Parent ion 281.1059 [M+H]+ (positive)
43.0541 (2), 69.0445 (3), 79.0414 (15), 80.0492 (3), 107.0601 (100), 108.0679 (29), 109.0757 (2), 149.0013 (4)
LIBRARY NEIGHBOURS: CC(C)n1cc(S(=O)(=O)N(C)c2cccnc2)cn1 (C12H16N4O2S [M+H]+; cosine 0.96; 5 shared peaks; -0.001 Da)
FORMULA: C12H16N4O2S
SMILES: CC(C)n1cnc(S(=O)(=O)N(C)c2cccnc2)c1
INSTRUMENT: Orbitrap ID-X
COLLISION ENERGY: 60% (normalized)
